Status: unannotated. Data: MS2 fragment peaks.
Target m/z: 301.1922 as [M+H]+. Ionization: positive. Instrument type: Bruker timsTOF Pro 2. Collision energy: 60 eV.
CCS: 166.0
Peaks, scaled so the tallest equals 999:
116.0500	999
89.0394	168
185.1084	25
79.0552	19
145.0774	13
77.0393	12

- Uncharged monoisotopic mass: 300.1838
- Can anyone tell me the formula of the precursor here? C18H25N2O2+
- Interpreted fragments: 116.0500 C8H6N+, 89.0394 C7H5+
- formula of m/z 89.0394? C7H5+
- Determine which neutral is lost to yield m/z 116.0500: C10H19NO2
- What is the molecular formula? C18H24N2O2
- What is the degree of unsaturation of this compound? 8
- Functional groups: alcohol; tertiary amine; nitrile; benzene ring; pyrrolidine
- Connectivity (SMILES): CC1(O)CCOCC1C1CCCN1Cc1ccccc1C#N
- Library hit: 2-{[2-(4-hydroxy-4-methyloxan-3-yl)pyrrolidin-1-yl]methyl}benzonitrile
